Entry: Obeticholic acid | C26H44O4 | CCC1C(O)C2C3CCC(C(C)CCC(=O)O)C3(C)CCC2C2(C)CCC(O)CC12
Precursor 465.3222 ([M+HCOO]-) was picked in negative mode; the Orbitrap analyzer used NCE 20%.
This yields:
# major (> 30 %)
419.3150 [C26H43O4-]
# moderate (5–30 %)
308.1393
# minor (≤ 5 %)
44.9979 [CHO2-] 437.3250
